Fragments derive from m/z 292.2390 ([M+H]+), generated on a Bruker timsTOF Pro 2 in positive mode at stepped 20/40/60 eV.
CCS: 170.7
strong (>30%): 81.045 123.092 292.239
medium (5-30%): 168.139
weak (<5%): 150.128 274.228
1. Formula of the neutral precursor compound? C17H29N3O
2. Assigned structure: CC(C)n1nccc1CN1CCCC1C1CCCCC1O
